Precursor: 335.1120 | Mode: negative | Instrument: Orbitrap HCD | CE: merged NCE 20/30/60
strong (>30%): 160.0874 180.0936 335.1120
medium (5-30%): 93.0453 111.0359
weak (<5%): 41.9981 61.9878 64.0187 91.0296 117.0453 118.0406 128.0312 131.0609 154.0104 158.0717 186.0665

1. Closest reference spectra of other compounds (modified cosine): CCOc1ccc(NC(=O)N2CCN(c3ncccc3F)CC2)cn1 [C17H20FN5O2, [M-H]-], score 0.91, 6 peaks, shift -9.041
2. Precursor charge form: [M-H]-
3. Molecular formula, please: C16H15F3N4O
4. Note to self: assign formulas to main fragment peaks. 180.0936 C9H11FN3-; 160.0874 C9H10N3-; 128.0312 C6H4F2N-; 111.0359 C5H4FN2-; 93.0453 C5H5N2-
5. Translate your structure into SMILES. O=C(Nc1cc(F)cc(F)c1)N1CCN(c2ncccc2F)CC1
